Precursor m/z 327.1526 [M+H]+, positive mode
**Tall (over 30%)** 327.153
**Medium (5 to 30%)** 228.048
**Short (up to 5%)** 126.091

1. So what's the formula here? C19H22N2OS
2. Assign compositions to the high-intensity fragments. 228.048 C13H10NOS+
3. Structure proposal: O=C(c1ccc(-c2csc(C3CC3)n2)cc1)N1CCCCCC1
4. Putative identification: 1-[4-(2-CYCLOPROPYL-1,3-THIAZOL-4-YL)BENZOYL]AZEPANE
5. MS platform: Orbitrap ID-X
6. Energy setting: NCE 20
